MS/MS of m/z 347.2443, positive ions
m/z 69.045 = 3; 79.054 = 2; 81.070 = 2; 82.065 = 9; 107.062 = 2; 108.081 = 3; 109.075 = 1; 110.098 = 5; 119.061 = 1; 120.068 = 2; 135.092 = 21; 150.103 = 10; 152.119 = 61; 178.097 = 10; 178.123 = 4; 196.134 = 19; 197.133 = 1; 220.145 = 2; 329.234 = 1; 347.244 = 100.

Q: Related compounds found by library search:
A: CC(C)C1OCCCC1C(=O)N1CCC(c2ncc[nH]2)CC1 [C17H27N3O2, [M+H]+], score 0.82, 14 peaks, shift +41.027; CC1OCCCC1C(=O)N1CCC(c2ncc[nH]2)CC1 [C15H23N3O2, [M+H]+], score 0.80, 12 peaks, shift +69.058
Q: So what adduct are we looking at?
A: [M+H]+
Q: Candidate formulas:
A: C19H30N4O2 (+0.4 ppm), C12H30N10S (-1.6 ppm), C16H31FN4O3 (-2.9 ppm), C18H34O6 (+4.3 ppm), C18H35ClN2O2 (-4.9 ppm); 15 CHNOPSFCl formulas within 10 ppm
Q: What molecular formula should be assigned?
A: C19H30N4O2
Q: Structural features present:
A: amide, secondary amine, piperidine, imidazole
Q: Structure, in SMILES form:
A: C1CC(c2ncc[nH]2)CCN1C(=O)C1CCOC1CC1CCNCC1
Q: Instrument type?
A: Bruker timsTOF Pro 2
Q: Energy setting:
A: stepped 20/40/60 eV
Q: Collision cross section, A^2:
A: 180.6
